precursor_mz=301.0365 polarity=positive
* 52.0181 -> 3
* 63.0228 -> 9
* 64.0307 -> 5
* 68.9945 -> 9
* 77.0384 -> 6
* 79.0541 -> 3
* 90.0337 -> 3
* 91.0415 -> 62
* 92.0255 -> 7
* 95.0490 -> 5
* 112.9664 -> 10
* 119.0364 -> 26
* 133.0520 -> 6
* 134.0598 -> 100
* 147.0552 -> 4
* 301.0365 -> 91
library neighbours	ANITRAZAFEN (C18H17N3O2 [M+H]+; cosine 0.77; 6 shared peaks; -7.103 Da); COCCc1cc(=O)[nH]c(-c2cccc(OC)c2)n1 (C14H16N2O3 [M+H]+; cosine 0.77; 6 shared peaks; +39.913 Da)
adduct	[M+H]+
formula	C11H7F3N4OS
name	3-(4-methoxyphenyl)-6-(trifluoromethyl)-[1,2,4]triazolo[3,4-b][1,3,4]thiadiazole
smiles	COc1ccc(-c2nnc3sc(C(F)(F)F)nn23)cc1
instrument	Orbitrap ID-X, MSn scans merged into one pseudo-MS2
collision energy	merged NCE 20/40/45/60
